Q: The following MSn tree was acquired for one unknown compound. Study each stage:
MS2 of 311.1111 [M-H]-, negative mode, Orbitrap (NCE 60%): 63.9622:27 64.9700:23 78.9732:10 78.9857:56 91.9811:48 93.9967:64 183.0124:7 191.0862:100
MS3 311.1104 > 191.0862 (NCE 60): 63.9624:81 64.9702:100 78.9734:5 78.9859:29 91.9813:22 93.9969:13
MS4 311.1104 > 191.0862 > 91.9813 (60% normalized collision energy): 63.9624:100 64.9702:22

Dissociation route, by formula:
C11H23N2O4S2- -(C4H8O2S)-> C7H15N2O2S- -(C6H13N)-> CH2NO2S-
- What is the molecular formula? C11H24N2O4S2
- Which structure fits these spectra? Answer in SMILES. CCCCS(=O)(=O)N1CCCCC1CNS(C)(=O)=O
